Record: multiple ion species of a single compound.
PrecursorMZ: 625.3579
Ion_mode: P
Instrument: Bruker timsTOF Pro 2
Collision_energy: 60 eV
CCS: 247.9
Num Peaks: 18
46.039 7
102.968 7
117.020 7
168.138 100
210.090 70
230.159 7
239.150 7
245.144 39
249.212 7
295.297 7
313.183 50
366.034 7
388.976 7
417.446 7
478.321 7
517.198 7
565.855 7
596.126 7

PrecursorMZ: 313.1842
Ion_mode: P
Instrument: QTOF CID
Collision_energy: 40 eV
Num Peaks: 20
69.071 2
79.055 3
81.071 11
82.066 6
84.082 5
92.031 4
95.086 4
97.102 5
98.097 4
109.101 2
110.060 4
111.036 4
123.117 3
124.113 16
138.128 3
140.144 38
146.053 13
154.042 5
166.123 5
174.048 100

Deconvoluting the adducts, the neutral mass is 312.1753 from 625.3579 as [2M+H]+; 312.1769 from 313.1842 as [M+H]+.
Proposed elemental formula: C15H22F2N4O. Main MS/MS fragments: from the [M+H]+ precursor, 174.048 C6H6F2N3O+; 146.053 C5H6F2N3+; 140.144 C9H18N+; 124.113 C8H14N+; 81.071 C6H9+. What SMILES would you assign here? CC(C)(C)C1=CCN(C(=O)Nc2cnn(CC(F)F)c2)CC1.
